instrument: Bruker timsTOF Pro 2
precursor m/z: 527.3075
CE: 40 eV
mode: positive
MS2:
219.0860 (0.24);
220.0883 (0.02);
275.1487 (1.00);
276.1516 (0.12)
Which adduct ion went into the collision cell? [2M+Na]+. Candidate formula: C12H20N4O2. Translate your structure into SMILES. COC1CCN(C(=O)c2cn(C(C)(C)C)nn2)C1.
